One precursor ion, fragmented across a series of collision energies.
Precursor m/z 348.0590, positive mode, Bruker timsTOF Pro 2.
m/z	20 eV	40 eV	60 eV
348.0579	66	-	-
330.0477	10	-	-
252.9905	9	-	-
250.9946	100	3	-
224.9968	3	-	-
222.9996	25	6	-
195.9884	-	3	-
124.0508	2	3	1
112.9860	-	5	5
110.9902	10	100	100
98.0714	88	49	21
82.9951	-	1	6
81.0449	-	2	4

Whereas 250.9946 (C10H7N2O2S2+) is the most intense fragment under gentle conditions, 110.9902 (C5H3OS+) prevails under harsh ones.
1. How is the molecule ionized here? [M+H]+
2. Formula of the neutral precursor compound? C14H13N5O2S2
3. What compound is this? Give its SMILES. Cn1ccc(NC(=O)Cc2csc(NC(=O)c3cccs3)n2)n1
